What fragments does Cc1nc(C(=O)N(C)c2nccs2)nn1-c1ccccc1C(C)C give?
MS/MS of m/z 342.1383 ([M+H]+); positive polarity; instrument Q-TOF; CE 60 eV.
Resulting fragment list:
77.0395 : 13.8
91.0549 : 100.0
92.0536 : 13.7
115.0549 : 22.1
117.0589 : 15.8
118.0654 : 20.8
119.0620 : 23.4
131.0623 : 10.1
143.0703 : 12.4
228.1136 : 9.6
Collision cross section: 184.3
